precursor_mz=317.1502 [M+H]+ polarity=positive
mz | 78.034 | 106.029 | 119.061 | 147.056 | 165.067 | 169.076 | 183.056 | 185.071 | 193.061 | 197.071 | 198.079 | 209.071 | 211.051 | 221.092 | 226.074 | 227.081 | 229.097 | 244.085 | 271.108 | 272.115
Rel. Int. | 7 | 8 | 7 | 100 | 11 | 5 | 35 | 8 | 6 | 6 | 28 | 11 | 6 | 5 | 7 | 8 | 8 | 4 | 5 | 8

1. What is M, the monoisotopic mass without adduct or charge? 316.1423
2. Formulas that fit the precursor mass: C8H22FN6O4P (+1.6 ppm), C14H21FN2O5 (-1.7 ppm), C17H20N2O4 (+1.9 ppm), C10H17FN8O3 (+6.8 ppm); 46 CHNOPSFCl formulas within 10 ppm
3. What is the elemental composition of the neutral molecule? C17H20N2O4
4. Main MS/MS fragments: 209.071 C13H9N2O+, 198.079 C12H10N2O+, 185.071 C11H9N2O+, 165.067 C8H9N2O2+, 147.056 C8H7N2O+
5. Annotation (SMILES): CCOC(=O)c1cccnc1N1CCOC(c2ccc(C)o2)C1
6. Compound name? ethyl 2-[2-(5-methylfuran-2-yl)morpholin-4-yl]pyridine-3-carboxylate
7. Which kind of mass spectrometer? Bruker timsTOF Pro 2
8. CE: 40 eV
9. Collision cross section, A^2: 171.8
